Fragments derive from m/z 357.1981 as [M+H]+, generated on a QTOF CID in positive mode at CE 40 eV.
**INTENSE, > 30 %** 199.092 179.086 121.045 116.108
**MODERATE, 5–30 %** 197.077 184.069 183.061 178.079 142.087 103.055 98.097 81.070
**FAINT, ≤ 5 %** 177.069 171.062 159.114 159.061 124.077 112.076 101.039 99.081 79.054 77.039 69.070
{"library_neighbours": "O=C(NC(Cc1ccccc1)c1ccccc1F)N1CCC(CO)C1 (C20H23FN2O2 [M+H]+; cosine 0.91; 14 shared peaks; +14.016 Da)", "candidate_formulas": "C15H31Cl2FN4 (-0.4 ppm), C21H25FN2O2 (+2.3 ppm), C21H28N2OS (-4.0 ppm), C17H34Cl2O3 (+6.5 ppm); 48 CHNOPSFCl formulas within 10 ppm", "formula": "C21H25FN2O2", "fragments": "199.092 C14H12F+, 121.045 C8H6F+, 116.108 C6H14NO+", "rdbe": "10", "groups": "alcohol, urea, benzene ring, piperidine, aryl fluoride", "smiles": "O=C(NC(Cc1ccccc1)c1ccccc1F)N1CCC(CO)CC1"}
